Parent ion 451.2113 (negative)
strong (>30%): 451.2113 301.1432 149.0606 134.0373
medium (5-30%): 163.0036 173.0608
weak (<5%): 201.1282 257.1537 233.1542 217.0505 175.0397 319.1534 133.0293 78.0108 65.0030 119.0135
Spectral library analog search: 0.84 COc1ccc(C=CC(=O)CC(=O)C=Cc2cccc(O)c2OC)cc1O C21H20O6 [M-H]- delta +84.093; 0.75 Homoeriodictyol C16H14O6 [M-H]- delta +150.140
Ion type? [M-H]-
Candidate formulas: C19H36N2O8S (-1.5 ppm), C19H33F5O6 (-2.6 ppm), C27H32O6 (-2.9 ppm), C25H32ClF3N2 (-4.5 ppm), C18H26F2N10O2 (-5.0 ppm); 78 CHNOPSFCl formulas within 5 ppm
Which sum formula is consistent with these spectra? C27H32O6
What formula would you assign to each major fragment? 301.1432 C18H21O4-, 173.0608 C11H9O2-, 163.0036 C8H3O4-, 149.0606 C9H9O2-, 134.0373 C8H6O2-
Q: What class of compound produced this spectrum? Phenylpropanoids and polyketides > Flavonoids > Flavans
Which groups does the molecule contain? ketone; phenol; methoxy; benzene ring; prenyl
SMILES: C=C(C)C(CC=C(C)C)Cc1c(O)cc(OC)c2c1OC(c1ccc(O)cc1OC)CC2=O
Structure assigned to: (2S)-2'-methoxykurarinone
What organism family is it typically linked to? Fabaceae
Which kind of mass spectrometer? Orbitrap ID-X
CE: stepped or merged NCE 20/30/60
